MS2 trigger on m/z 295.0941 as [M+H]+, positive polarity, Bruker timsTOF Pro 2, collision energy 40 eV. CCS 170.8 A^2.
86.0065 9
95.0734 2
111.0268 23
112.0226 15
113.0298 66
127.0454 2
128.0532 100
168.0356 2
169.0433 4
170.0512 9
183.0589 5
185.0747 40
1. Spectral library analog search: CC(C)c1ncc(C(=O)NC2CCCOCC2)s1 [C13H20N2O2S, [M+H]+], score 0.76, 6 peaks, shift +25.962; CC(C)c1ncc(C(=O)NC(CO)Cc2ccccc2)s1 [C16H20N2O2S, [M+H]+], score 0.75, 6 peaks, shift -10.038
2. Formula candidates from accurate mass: C14H18N2OS2 (+2.6 ppm), C19H15FS (-3.5 ppm), C18H14O4 (-8.1 ppm); 51 CHNOPSFCl formulas within 10 ppm
3. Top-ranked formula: C14H18N2OS2
4. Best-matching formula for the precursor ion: C14H19N2OS2+
5. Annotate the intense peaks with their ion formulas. 185.0747 C8H13N2OS+; 128.0532 C6H10NS+; 113.0298 C5H7NS+
6. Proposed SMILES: C(C)(C)c1ncc(C(=O)N(C)C(C)c2cccs2)s1
